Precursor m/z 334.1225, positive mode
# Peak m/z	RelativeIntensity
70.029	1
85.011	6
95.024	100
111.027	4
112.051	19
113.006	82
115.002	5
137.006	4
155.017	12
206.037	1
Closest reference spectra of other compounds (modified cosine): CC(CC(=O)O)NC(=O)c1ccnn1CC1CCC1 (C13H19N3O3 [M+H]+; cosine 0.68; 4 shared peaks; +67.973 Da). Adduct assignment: [M+H]+. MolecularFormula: C16H19N3O3S. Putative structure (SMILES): O=C(O)CC(NC(=O)c1ccnn1C1CCCC1)c1cccs1. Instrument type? Bruker timsTOF Pro 2. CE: 40 eV. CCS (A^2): 180.2.
